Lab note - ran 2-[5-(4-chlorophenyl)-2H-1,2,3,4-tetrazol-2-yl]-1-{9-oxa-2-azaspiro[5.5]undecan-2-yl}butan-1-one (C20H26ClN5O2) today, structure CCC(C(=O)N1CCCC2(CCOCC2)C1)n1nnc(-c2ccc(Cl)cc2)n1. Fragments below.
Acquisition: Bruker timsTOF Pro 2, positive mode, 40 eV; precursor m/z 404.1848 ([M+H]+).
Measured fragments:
{93.071, 50} (C7H9+), {97.066, 30} (C6H9O+), {110.098, 100} (C7H12N+), {152.108, 85} (C9H14NO+), {154.124, 65} (C9H16NO+), {156.139, 35} (C9H18NO+), {182.119, 52} (C10H16NO2+), {239.176, 52}
